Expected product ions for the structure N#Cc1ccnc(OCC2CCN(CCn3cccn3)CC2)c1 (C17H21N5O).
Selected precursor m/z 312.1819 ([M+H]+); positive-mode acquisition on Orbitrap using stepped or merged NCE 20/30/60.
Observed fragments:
over 30%: 124.112 [C8H14N+],192.149 [C11H18N3+] | 5 to 30%: 56.049 [C3H6N+],70.065 [C4H8N+],95.060 [C5H7N2+],95.072 [C6H9N+],244.144 [C14H18N3O+],312.180 [C17H22N5O+] | up to 5%: 55.054 [C4H7+],69.070 [C5H9+],79.054 [C6H7+],81.069 [C6H9+],82.065 [C5H8N+],95.085 [C7H11+],96.080 [C6H10N+],175.048
